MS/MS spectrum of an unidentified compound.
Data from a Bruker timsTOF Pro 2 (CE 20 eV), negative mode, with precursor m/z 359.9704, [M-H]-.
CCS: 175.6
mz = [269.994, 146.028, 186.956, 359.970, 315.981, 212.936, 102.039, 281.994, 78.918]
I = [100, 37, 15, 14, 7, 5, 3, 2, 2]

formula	C13H13BrFNO3S
smiles	O=C(Cc1ccc(F)c(Br)c1)NC1(C(=O)O)CCSC1
